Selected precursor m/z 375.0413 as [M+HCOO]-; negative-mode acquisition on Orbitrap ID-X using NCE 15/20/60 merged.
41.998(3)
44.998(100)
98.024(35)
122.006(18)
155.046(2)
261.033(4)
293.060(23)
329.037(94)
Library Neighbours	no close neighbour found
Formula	C13H15ClN2O4S
Fragments	329.037 C13H14ClN2O4S-; 293.060 C13H13N2O4S-; 98.024 C4H4NO2-
Neutral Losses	CH2O2 (formic acid from the adduct) to 329.037
Smiles	COC(CNC(=O)CN1C(=O)CCC1=O)c1ccc(Cl)s1
